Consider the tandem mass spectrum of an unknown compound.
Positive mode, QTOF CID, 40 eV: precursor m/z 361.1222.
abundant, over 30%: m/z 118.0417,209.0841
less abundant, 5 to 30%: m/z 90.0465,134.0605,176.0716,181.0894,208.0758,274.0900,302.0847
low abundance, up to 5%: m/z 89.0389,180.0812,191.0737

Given [M+H]+, one obtains M = 361.1222 - 1.0073 = 360.1149 Da.
Formula: C18H20N2O4S, +1.5 ppm, RDBE 10 (one of 108 candidates at 10 ppm).
Product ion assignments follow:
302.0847 C16H16NO3S+, loss of C2H5NO
274.0900 C15H16NO2S+, loss of C3H5NO2
208.0758 C14H10NO+, loss of C4H11NO3S
176.0716 C10H10NO2+, loss of C8H11NO2S
134.0605 C8H8NO+, loss of C10H13NO3S
118.0417 C8H6O+, loss of C10H15N2O3S
90.0465 C7H6+, loss of C11H15N2O4S
89.0389 C7H5+, loss of C11H16N2O4S
Conclusion: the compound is CCS(=O)(=O)c1ccc(NC(=O)c2ccc(CNC(C)=O)cc2)cc1, formula C18H20N2O4S.
